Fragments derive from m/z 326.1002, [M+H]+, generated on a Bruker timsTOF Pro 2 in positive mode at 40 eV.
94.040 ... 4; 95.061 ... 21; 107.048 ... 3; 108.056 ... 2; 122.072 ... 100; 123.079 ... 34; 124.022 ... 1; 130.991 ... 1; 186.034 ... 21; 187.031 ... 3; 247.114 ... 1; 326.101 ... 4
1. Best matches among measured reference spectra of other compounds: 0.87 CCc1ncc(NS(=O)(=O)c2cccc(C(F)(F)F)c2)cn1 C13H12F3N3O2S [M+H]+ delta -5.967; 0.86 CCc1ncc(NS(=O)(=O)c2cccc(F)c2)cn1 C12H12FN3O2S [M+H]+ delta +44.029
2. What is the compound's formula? C14H19N3O2S2
3. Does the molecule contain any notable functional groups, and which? sulfonamide, thiophene, pyrimidine
4. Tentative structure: c1nc(CC)ncc1NS(=O)(=O)c1ccc(C(C)(C)C)s1
